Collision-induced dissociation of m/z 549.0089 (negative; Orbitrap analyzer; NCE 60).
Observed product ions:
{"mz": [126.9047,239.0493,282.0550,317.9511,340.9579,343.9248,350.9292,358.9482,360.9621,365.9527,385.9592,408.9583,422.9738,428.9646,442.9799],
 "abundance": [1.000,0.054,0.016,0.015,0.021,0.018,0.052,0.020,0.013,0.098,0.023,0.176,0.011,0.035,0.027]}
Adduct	[M+HCOO]-
Neutral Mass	504.0106
Fragments	126.9047 I-
Diagnostic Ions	126.9047 = iodide
Formula	C17H15F2IN4O4
Class	Organoheterocyclic compounds > Pyridopyrimidines > Pyrido2,3-dpyrimidines
Smiles	Cn1c(=O)c(F)c(Nc2ccc(I)cc2F)c2c(=O)n(CC(O)CO)cnc21
